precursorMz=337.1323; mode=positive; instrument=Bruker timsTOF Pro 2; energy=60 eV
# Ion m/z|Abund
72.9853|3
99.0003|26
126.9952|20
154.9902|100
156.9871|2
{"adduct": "[M+H]+", "candidate_formulas": "C17H21ClN2O3 (+2.8 ppm), C17H21ClF4 (-5.3 ppm), C17H24Cl2F2 (+8.1 ppm), C13H22F5O2P (-8.1 ppm), C18H24O2S2 (+9.7 ppm); 66 CHNOPSFCl formulas within 10 ppm", "formula": "C17H21ClN2O3", "smiles": "CC1NC(=O)CCC1NC(=O)c1ccc(OC2CCC2)cc1Cl", "name": "2-chloro-4-cyclobutoxy-N-(2-methyl-6-oxopiperidin-3-yl)benzamide"}
